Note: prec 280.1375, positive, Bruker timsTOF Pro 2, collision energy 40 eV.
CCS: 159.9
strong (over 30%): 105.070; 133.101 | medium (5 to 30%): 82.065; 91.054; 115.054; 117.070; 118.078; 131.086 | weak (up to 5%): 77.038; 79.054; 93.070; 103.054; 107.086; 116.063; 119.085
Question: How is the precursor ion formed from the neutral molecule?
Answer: [M+H-H2O]+
Question: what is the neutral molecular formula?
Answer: C15H23NO3S
Question: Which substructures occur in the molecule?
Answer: alcohol; sulfonamide; benzene ring
Question: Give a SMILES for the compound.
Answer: Cc1cc(C)c(C)c(S(=O)(=O)NCC(O)C2CC2)c1C
